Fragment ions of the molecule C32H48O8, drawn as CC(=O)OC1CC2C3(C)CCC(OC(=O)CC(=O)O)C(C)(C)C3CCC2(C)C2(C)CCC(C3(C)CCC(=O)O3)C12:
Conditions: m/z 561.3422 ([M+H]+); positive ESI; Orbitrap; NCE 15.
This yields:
strong (>30%): 397.3104
medium (5-30%): 191.1791 109.1007 301.2163
weak (<5%): 207.1380 187.1479 287.2003 501.3212 201.1626 189.1634
